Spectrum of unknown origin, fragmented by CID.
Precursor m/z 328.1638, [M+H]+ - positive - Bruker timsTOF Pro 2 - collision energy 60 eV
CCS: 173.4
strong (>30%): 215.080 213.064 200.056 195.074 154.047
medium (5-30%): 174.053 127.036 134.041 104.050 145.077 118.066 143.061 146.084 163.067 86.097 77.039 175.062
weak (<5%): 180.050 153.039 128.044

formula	C16H20F3N3O
smiles	Cc1nc2c(c(C(F)(F)F)n1)CC(C(=O)N1CCCCC1)CC2
name	2-methyl-6-(piperidine-1-carbonyl)-4-(trifluoromethyl)-5,6,7,8-tetrahydroquinazoline
